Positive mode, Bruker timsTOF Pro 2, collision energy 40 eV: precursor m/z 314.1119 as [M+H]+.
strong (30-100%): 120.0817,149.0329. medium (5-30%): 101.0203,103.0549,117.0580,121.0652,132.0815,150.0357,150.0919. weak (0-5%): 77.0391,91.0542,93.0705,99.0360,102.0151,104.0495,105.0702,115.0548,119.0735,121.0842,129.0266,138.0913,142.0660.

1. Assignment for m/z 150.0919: C9H12NO+
2. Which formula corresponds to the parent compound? C14H14F3N3O2
3. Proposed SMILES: c1cc(NC(=O)Cn2ccc(C(F)(F)F)n2)ccc1CCO
4. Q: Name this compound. N-[4-(2-hydroxyethyl)phenyl]-2-[3-(trifluoromethyl)-1H-pyrazol-1-yl]acetamide
